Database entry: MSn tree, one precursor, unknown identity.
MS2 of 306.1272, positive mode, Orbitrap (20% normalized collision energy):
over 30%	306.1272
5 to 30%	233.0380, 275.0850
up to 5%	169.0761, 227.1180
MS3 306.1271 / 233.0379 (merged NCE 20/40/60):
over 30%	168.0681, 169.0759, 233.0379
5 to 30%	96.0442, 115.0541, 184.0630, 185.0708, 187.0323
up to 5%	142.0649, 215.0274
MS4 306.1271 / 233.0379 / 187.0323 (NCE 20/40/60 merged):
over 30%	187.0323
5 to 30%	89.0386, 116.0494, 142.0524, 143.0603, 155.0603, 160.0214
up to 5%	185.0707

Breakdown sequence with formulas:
C15H20N3O2S+, minus C4H11N gives C11H9N2O2S+, minus CH2O2 gives C10H7N2S+
By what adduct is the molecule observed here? [M+H]+. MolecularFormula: C15H19N3O2S. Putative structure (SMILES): CNS(=O)(=O)c1cccnc1Nc1cccc(C(C)C)c1.
